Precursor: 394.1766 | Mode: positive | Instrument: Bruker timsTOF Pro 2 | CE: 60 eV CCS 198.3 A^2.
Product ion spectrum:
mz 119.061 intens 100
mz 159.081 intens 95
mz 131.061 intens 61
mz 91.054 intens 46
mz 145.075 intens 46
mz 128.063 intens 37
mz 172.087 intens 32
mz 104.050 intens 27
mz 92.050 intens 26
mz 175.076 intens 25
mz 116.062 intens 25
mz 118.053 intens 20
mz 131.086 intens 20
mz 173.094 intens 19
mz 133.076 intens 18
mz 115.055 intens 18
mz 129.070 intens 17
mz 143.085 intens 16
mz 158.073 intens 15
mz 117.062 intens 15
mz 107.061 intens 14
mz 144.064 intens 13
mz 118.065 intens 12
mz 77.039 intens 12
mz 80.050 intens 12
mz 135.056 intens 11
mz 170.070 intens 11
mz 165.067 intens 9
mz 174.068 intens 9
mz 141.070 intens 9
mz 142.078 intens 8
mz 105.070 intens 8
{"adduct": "[M+H]+", "formula": "C22H23N3O4", "rdbe": "13", "smiles": "Cc1ccc2c(CN3CCN(c4ccccc4[N+](=O)[O-])CC3)cc(=O)oc2c1C"}
